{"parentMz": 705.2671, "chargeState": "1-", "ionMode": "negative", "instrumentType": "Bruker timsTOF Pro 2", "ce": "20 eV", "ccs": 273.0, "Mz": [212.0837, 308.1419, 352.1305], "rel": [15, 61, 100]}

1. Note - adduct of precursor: [2M-H]-
2. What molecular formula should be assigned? C19H19N3O4
3. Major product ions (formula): 352.1305 C19H18N3O4-, 308.1419 C18H18N3O2-, 212.0837 C12H10N3O-
4. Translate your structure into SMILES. O=C(Nc1ccc(NC(=O)C2(C(=O)O)CCCC2)cn1)c1ccccc1
